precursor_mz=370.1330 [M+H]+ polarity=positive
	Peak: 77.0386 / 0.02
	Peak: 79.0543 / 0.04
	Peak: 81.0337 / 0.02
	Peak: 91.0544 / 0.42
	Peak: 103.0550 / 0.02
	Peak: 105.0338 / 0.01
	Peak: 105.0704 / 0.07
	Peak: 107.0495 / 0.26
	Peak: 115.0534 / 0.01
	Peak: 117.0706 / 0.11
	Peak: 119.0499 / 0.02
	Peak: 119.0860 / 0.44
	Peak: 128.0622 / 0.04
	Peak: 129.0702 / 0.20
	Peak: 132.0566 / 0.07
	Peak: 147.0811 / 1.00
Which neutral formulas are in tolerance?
C13H19F4N5OS (+2.9 ppm), C20H20ClN3O2 (+3.6 ppm), C14H21F2NO8 (+6.0 ppm), C10H20FN7O5S (+7.2 ppm), C14H22ClF6NO (-10.0 ppm); 93 CHNOPSFCl formulas within 10 ppm
Elemental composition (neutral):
C20H20ClN3O2
For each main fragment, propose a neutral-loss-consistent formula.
147.0811 C10H11O+; 119.0860 C9H11+; 91.0544 C7H7+
Compound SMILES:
C=CCOc1ccc(CN(C)Cc2cc(=O)n3cc(Cl)ccc3n2)cc1
Which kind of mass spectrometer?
Bruker timsTOF Pro 2
CE:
40 eV
CCS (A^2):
190.1
